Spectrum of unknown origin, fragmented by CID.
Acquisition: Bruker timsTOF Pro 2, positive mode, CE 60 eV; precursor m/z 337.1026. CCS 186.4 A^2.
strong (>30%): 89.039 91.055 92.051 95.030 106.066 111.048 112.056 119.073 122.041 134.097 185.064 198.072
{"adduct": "[M+H]+", "neutral_mass": "336.0944", "formula": "C16H17FN2O3S", "smiles": "CCNS(=O)(=O)c1ccc(CC(=O)Nc2cccc(F)c2)cc1", "name": "2-[4-(ethylsulfamoyl)phenyl]-N-(3-fluorophenyl)acetamide"}
